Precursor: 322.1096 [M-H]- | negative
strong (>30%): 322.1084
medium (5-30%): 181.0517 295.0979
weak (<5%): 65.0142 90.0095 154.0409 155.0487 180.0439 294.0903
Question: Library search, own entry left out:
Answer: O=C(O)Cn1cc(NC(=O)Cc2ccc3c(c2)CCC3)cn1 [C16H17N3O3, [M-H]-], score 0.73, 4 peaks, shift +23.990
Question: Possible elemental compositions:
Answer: C14H20F3NO2S (+0.6 ppm), C20H13N5 (-0.7 ppm), C9H18FN7O3S (-2.2 ppm), C9H21ClF3N5S (+3.2 ppm), C19H17NO4 (+3.5 ppm); 24 CHNOPSFCl formulas within 5 ppm
Question: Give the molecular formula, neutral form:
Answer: C20H13N5
Question: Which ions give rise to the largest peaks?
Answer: 295.0979 C19H11N4-
Question: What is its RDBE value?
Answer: 17
Question: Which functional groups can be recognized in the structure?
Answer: nitrile, benzene ring, pyridine, imidazole
Question: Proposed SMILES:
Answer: Cc1ccc(-c2c(C#N)c(N)n3c(nc4ccccc43)c2C#N)cc1
Question: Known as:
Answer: iFSP1
Question: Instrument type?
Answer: Orbitrap ID-X
Question: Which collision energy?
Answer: merged NCE 20/60
